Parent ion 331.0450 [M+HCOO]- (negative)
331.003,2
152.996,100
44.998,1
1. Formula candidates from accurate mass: C10H11ClN4O4 (-0.3 ppm), C10H10F4O5 (+1.3 ppm), C10H17Cl2FN2S (-1.9 ppm), C6H12F2N6OS2 (-4.9 ppm), C8H15O9P (+5.0 ppm); 26 CHNOPSFCl formulas within 5 ppm
2. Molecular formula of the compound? C10H11ClN4O4
3. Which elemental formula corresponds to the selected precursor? C11H12ClN4O6-
4. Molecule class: Nucleosides, nucleotides, and analogues / Purine nucleosides
5. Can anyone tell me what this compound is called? 6-Chloropurine riboside
6. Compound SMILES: OCC1OC(n2cnc3c(Cl)ncnc32)C(O)C1O
7. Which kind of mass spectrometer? Orbitrap ID-X
8. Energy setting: NCE 20
